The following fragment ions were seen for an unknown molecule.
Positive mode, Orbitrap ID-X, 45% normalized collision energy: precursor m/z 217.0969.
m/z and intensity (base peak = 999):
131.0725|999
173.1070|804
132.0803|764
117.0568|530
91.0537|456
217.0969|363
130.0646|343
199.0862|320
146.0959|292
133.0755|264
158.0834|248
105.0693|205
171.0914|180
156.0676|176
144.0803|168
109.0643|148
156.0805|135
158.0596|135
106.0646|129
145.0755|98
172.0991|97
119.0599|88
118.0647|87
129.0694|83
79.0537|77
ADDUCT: [M+H]+
NEUTRAL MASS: 216.0899
PRECURSOR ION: C12H13N2O2+
FRAGMENTS: 199.0862 C12H11N2O+; 173.1070 C11H13N2+; 171.0914 C11H11N2+; 158.0834 C10H10N2+; 156.0805 C11H10N+; 156.0676 C10H8N2+; 145.0755 C9H9N2+; 91.0537 C7H7+
NEUTRAL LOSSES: H2O (water) to 199.0862, CO2 (carbon dioxide) to 173.1070, CH2O2 (formic acid (or H2O + CO)) to 171.0914
FORMULA: C12H12N2O2
RDBE: 8
GROUPS: carboxylic acid, benzene ring, pyrazole
SMILES: Cc1ccc(-n2ncc(C(=O)O)c2C)cc1
NAME: 5-methyl-1-(4-methylphenyl)-1H-pyrazole-4-carboxylic acid
